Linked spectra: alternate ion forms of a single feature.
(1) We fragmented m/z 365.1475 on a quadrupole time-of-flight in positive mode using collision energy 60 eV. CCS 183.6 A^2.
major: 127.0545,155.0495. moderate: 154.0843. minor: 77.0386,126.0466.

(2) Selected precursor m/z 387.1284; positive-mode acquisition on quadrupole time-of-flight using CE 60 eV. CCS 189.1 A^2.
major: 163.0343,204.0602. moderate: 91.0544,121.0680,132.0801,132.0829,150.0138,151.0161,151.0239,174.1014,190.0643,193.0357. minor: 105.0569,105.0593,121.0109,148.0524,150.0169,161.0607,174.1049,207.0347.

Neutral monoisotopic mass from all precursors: 364.1402 from 365.1475 as [M+H]+; 364.1392 from 387.1284 as [M+Na]+.
1. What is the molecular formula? C19H19F3N2O2
2. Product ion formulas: from the [M+H]+ precursor, 155.0495 C11H7O+; 154.0843 C6H11F3N+; 127.0545 C10H7+
3. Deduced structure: O=C(NCC(=O)N1CCCC(C(F)(F)F)C1)c1ccc2ccccc2c1
